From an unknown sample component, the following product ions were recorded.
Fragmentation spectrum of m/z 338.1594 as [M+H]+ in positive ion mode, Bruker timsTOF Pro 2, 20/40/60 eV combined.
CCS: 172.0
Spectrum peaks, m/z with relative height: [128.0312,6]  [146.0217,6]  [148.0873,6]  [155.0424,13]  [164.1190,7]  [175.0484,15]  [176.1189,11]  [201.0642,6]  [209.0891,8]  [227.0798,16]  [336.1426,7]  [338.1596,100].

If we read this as [M+H]+, the neutral should be 338.1594 - 1.0073 = 337.1521 Da.
10 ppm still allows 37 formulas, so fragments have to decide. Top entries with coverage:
C11H24FN7S2 +0.8 ppm, 70%
C13H19F4N5O -1.3 ppm, 70%
C16H18F3N5 +2.1 ppm, 93%
C10H20FN7O5 +3.3 ppm, 58%
C13H22F3N5S -7.9 ppm, 70%
Assigned: C16H18F3N5; ppm error +2.1; rings + double bonds 9.
Annotated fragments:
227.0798 C11H10F3N2+, loss of C5H9N3
209.0891 C11H11F2N2+, loss of C5H8FN3
176.1189 C10H14N3+, loss of C6H5F3N2
175.0484 C7H6F3N2+, loss of C9H13N3
164.1190 C9H14N3+, loss of C7H5F3N2
155.0424 C7H5F2N2+, loss of C9H14FN3
148.0873 C8H10N3+, loss of C8H9F3N2
146.0217 C6H3F3N+, loss of C10H16N4
128.0312 C6H4F2N+, loss of C10H15FN4
Record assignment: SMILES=FC(F)(F)c1cccc(N2CCC(c3n[nH]c(C4CC4)n3)CC2)n1; formula=C16H18F3N5
Caveat: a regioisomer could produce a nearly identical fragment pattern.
